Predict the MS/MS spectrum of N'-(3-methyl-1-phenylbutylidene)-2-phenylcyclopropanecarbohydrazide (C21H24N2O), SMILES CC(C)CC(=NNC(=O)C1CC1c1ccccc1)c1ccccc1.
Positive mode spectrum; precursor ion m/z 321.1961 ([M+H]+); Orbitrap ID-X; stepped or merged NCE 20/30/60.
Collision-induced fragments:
# intense
104.049, 117.070, 160.112, 321.196
# moderate
57.070, 91.054, 95.049, 115.054
